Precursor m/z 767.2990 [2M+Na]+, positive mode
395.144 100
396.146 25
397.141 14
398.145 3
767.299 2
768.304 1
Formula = C17H28N2O3S2
Rdbe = 5
Instrument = Bruker timsTOF Pro 2
Collision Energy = 20/40/60 eV combined
Ccs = 283.0
